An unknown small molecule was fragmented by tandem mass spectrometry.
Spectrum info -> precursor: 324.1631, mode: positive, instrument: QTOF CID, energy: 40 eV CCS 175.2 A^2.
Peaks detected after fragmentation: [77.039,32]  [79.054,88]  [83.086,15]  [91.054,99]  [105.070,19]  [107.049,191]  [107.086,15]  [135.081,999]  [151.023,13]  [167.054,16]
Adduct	[M+H]+
Neutral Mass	323.1555
Precursor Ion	C17H26NO3S+
Fragments	135.081 C9H11O+, 107.049 C7H7O+, 91.054 C7H7+
Diagnostic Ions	91.054 = benzyl/tropylium; 77.039 = phenyl
Formula	C17H25NO3S
Rdbe	6
Groups	amide; benzene ring
Name	2-(cyclohexanesulfinyl)-N-[(3-ethoxyphenyl)methyl]acetamide
Smiles	CCOc1cccc(CNC(=O)CS(=O)C2CCCCC2)c1
